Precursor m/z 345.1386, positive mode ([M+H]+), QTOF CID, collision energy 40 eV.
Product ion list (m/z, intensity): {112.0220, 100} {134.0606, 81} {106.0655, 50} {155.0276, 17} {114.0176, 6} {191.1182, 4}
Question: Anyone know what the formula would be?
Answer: C17H20N4O2S
Question: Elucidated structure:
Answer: Cc1csc(CNC(=O)N(Cc2ccc(C(N)=O)cc2)C2CC2)n1
